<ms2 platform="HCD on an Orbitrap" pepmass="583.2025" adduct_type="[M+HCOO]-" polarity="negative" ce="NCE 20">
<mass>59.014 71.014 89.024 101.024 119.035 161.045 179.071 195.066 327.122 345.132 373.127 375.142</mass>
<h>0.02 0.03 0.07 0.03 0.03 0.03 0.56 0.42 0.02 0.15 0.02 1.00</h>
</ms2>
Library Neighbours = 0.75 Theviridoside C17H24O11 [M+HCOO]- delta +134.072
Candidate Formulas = C26H34O12 (-1.4 ppm), C23H40ClN2O6PS (+1.8 ppm), C22H36ClFN4O6S (+2.8 ppm); 228 CHNOPSFCl formulas within 5 ppm
Formula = C26H34O12
Np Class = Shikimates and Phenylpropanoids > Lignans
Name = Olivil 4'-O-beta-D-glucopyranoside
Smiles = COc1cc(CC2(O)COC(c3ccc(OC4OC(CO)C(O)C(O)C4O)c(OC)c3)C2CO)ccc1O
Reported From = Eucommia ulmoides, Cerbera manghas
